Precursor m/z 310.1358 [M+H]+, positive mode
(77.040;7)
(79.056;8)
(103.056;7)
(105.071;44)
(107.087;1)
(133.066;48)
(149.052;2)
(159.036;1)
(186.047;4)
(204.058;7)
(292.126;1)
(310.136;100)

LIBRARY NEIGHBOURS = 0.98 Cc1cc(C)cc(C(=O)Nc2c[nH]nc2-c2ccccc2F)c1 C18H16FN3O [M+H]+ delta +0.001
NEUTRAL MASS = 309.1277
FORMULA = C18H16FN3O
FRAGMENTS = 204.058 C10H7FN3O+, 186.047 C10H5FN3+, 133.066 C9H9O+
NAME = N-[3-(2-fluorophenyl)-1H-pyrazol-4-yl]-2,3-dimethylbenzamide
SMILES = Cc1cccc(C(=O)Nc2c[nH]nc2-c2ccccc2F)c1C
INSTRUMENT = Bruker timsTOF Pro 2
COLLISION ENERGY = 20/40/60 eV combined
CCS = 179.2
